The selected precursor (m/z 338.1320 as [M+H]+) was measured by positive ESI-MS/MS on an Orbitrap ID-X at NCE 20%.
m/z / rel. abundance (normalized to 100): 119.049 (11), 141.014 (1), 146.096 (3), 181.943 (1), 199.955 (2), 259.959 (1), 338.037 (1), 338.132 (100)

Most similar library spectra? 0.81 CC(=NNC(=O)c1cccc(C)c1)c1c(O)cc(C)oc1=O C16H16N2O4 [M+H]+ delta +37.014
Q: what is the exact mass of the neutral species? 337.1249
Formulas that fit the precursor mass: C19H19N3OS (-0.5 ppm), C18H21ClFNO2 (+0.7 ppm), C10H19F4N3O5 (-4.0 ppm); 28 CHNOPSFCl formulas within 5 ppm
Based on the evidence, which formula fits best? C19H19N3OS
Give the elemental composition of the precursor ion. C19H20N3OS+
Connectivity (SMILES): Cc1cccc(C(=O)Nc2nnc(-c3c(C)cc(C)cc3C)s2)c1
